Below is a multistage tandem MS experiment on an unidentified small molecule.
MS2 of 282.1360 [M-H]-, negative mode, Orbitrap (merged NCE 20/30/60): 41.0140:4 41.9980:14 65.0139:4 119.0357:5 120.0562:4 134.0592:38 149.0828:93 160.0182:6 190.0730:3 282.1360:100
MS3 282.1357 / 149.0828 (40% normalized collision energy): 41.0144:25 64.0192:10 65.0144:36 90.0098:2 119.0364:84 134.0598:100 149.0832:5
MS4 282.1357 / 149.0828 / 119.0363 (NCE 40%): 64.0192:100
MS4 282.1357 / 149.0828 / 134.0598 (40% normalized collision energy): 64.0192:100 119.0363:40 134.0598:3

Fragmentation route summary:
C15H16N5O-, minus C8H7NO gives C7H9N4-, minus C2H6 gives C5H3N4-
C15H16N5O-, minus C8H7NO gives C7H9N4-, minus CH3 gives C6H6N4-
Formula	C15H17N5O
Smiles	c12n[nH]c(NC(=O)c3ccc(C)cc3)c1c(CC)nn2C
